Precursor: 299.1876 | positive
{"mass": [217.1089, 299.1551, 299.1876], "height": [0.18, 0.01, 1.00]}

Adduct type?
[M+H]+
Formulas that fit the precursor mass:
C14H23FN4O2 (-0.6 ppm), C16H27ClN2O (-2.9 ppm), C17H22N4O (+3.2 ppm); 8 CHNOPSFCl formulas within 5 ppm
Give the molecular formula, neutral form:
C17H22N4O
Main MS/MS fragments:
217.1089 C11H13N4O+
Sum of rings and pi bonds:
9
Translate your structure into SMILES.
N(c1ccc(OC)cc1)c1cc(NC2CCCCC2)ncn1
What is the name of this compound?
VUT-MK142
MS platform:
Orbitrap ID-X
CE:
NCE 20
